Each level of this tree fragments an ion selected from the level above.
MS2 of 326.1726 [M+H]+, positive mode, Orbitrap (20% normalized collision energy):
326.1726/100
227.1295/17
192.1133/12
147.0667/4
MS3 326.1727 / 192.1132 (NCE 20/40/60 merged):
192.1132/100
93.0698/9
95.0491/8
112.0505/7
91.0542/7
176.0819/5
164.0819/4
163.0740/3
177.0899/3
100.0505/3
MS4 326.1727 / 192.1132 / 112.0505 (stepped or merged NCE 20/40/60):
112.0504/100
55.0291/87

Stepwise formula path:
C16H20N7O+, minus C6H6N4 gives C10H14N3O+, minus C6H8 gives C4H6N3O+
Elemental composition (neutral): C16H19N7O. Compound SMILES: Cn1c(C2C(C3CC3)CCN2c2ncnn3cccc23)n[nH]c1=O.
